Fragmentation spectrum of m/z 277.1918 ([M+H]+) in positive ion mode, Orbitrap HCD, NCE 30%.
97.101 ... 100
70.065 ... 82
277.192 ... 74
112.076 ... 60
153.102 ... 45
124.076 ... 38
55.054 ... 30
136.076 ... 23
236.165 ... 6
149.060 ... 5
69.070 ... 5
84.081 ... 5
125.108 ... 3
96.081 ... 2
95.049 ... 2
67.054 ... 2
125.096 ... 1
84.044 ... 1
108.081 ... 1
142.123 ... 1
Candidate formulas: C9H24N8S (+0.2 ppm), C16H24N2O2 (+2.7 ppm), C15H29ClO2 (-3.9 ppm); 5 CHNOPSFCl formulas within 5 ppm
What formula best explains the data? C16H24N2O2
Q: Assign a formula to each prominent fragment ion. 112.076 C6H10NO+, 97.101 C7H13+, 70.065 C4H8N+
List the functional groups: amide; pyrrolidine
Structure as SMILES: Cc1cc(C2CCCN2C(=O)C2CCCCCC2)on1
